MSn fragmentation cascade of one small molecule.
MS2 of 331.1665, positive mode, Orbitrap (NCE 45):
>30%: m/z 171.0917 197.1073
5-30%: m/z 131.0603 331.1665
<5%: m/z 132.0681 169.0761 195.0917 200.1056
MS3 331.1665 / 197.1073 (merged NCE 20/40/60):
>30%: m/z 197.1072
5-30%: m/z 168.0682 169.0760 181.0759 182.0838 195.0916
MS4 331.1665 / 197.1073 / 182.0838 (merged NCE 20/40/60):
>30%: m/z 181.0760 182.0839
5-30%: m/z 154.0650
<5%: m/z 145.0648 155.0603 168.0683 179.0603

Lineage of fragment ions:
C19H19N6+, minus C6H6N4 gives C13H13N2+, minus CH3 gives C12H10N2+
{"adduct": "[M+H]+", "formula": "C19H18N6", "name": "2-(1-{pyrazolo[1,5-a]pyrazin-4-yl}piperidin-4-yl)-1,8-naphthyridine", "smiles": "c1cc2cccnc2nc1C1CCN(c2nccn3nccc23)CC1"}
